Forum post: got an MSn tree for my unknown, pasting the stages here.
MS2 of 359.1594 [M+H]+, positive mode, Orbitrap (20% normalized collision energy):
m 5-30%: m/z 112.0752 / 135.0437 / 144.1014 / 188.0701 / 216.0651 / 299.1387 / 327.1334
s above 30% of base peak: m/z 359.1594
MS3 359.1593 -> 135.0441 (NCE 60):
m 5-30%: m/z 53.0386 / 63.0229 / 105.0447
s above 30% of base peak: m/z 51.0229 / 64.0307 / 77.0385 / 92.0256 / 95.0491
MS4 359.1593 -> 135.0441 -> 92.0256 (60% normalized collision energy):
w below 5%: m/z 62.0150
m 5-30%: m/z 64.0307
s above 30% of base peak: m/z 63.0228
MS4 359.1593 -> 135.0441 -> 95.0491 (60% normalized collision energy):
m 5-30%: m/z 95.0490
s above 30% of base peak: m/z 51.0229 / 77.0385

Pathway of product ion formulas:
C19H23N2O5+ -(C11H16N2O3)-> C8H7O2+ -(C2H3O)-> C6H4O+
C19H23N2O5+ -(C11H16N2O3)-> C8H7O2+ -(C2O)-> C6H7O+
Q: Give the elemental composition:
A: C19H22N2O5
Q: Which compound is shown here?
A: Methyl 1-(2-(5-(4-methoxyphenyl)isoxazol-3-yl)acetyl)piperidine-4-carboxylate
Q: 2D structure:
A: COC(=O)C1CCN(C(=O)Cc2cc(-c3ccc(OC)cc3)on2)CC1
